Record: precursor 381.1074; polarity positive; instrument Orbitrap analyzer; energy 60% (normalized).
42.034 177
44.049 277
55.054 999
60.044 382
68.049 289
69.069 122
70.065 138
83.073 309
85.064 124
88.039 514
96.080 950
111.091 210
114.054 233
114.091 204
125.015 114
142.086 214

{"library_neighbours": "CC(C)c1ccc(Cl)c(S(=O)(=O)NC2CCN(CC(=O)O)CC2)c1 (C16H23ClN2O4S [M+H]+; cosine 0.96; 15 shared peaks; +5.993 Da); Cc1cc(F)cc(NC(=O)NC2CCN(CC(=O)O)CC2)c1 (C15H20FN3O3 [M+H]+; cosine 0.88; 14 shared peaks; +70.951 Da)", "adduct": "[M+H]+", "neutral_mass": "380.1018", "formula": "C15H19F3N2O4S", "smiles": "Cc1cc(C(F)(F)F)ccc1S(=O)(=O)NC1CCN(CC(=O)O)CC1"}
